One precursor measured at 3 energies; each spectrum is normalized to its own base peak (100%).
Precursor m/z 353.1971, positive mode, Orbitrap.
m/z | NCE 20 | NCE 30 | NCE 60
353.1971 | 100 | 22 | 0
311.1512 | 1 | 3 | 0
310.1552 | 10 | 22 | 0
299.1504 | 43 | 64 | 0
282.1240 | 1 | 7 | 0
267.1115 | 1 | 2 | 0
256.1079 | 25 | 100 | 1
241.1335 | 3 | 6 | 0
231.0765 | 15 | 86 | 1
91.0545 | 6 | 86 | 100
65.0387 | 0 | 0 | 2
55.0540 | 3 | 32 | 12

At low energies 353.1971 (C20H25N4O2+) dominates the spectrum; 91.0545 (C7H7+) does so at high energies.
- What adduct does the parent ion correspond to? [M+H]+
- Peak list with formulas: 310.1552 C18H20N3O2+, 299.1504 C16H19N4O2+, 256.1079 C14H14N3O2+, 91.0545 C7H7+, 55.0540 C4H7+
- Determine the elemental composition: C20H24N4O2
- Report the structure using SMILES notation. O=C(c1cnc(OCc2ccccc2)cn1)N1CCN(CC2CC2)CC1
